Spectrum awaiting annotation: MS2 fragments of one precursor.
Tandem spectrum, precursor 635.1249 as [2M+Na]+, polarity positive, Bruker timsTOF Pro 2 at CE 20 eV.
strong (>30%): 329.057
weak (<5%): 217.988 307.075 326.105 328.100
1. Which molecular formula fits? C14H14N2O4S
2. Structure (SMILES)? O=C(NC1(C(=O)O)CCCC1)c1ncoc1-c1cccs1
